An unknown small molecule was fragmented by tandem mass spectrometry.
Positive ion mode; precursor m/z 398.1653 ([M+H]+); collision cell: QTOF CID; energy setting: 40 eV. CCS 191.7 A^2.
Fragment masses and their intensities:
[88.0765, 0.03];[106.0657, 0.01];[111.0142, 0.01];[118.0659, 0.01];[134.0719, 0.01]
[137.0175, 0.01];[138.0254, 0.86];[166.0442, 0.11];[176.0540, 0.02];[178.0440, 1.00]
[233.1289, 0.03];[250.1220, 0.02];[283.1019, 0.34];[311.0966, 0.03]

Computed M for [M+H]+: 398.1653 - 1.0073 = 397.1580
105 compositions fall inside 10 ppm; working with C20H23N5O2S (+2.0 ppm; RDBE 12).
Annotated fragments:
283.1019 C15H15N4S+, loss of C5H9NO2
233.1289 C13H17N2O2+, loss of C7H7N3S
178.0440 C8H8N3S+, loss of C12H16N2O2
166.0442 C7H8N3S+, loss of C13H16N2O2
Fragments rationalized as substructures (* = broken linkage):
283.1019 *Cc1ccc(NCc2nc(-c3cnn(C)c3)cs2)cc1
233.1289 *CNc1ccc(CC(=O)N2CCOCC2)cc1
178.0440 *Cc1nc(-c2cnn(C)c2)cs1
166.0442 *c1nc(-c2cnn(C)c2)cs1
Solution: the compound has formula C20H23N5O2S and SMILES Cn1cc(-c2csc(CNc3ccc(CC(=O)N4CCOCC4)cc3)n2)cn1.
